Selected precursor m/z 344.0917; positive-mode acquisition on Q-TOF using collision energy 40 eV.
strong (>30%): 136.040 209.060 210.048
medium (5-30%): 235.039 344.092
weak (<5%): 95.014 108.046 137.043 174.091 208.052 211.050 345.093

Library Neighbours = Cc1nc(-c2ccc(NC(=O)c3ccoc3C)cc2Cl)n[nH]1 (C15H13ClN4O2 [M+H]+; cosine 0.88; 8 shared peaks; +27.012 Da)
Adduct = [M+H]+
Neutral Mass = 343.0836
Formula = C16H14ClN5O2
Precursor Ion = C16H15ClN5O2+
Groups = amide; benzene ring; pyridine; aryl chloride
Smiles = N(C(=O)c1ccc(=O)n(C)c1)c1ccc(-c2n[nH]c(C)n2)c(Cl)c1
